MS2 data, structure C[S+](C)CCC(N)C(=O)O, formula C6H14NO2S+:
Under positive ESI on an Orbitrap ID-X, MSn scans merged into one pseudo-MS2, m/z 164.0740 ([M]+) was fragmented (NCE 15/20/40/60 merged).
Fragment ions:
Product m/z	rel_int
164.0736	35
102.0546	999
84.0442	57
74.0597	141
74.0234	160
56.0493	636
44.0493	21
